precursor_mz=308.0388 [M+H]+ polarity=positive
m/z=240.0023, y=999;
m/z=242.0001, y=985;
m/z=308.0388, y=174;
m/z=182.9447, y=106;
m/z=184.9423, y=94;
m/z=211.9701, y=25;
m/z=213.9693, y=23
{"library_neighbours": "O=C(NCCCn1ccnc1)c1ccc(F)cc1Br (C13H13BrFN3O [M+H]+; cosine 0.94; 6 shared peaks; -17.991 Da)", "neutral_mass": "307.0320", "formula": "C13H14BrN3O", "fragments": "240.0023 C10H11BrNO+, 182.9447 C7H4BrO+", "smiles": "c1(Br)ccccc1C(=O)NCCCn1ccnc1", "instrument": "Bruker timsTOF Pro 2", "collision_energy": "20 eV", "ccs": "160.2"}
